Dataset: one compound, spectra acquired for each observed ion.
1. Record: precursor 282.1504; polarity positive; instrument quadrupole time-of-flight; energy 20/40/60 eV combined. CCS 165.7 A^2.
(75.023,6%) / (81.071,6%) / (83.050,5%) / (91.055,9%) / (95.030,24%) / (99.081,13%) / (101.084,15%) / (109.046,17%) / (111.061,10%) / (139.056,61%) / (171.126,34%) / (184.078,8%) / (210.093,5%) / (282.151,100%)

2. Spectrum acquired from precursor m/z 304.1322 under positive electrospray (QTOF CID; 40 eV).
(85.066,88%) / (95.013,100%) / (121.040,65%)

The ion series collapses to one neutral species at 281.1431 from 282.1504 as [M+H]+, 281.1430 from 304.1322 as [M+Na]+.
formula: C15H20FNO3
fragments: from the [M+H]+ precursor, 171.126 C9H17NO2+; 139.056 C8H8FO+; 109.046 C7H6F+; 101.084 C5H11NO+; 95.030 C6H4F+
smiles: CC(Oc1cccc(F)c1)C(=O)NC(C)C1CCOC1
name: 2-(3-fluorophenoxy)-N-[1-(oxolan-3-yl)ethyl]propanamide
